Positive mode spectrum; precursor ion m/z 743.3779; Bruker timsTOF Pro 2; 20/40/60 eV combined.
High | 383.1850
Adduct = [2M+Na]+
Formula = C22H24N4O
